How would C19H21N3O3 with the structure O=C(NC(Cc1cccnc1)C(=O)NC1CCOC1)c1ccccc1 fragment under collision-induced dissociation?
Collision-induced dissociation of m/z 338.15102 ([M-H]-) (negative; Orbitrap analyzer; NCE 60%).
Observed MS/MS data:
41.99807 100 CNO-
104.05010 60 C7H6N-
120.04481 19 C7H6NO-
